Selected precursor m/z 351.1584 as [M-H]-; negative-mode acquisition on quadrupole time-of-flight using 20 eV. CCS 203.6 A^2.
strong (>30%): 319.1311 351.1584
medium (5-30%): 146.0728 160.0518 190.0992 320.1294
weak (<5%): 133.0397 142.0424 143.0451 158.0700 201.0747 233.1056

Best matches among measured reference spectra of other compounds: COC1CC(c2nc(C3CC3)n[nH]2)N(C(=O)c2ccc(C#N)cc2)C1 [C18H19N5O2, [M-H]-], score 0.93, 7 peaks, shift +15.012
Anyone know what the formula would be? C18H20N6O2
Annotate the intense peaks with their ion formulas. 319.1311 C17H15N6O-, 190.0992 C10H12N3O-, 160.0518 C8H6N3O-, 146.0728 C8H8N3-, 142.0424 C8H4N3-, 133.0397 C7H5N2O-
Neutral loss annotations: CH4O (methanol) to 319.1311
Candidate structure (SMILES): COC1CC(c2nc(C3CC3)n[nH]2)N(C(=O)c2cccc3nccn23)C1
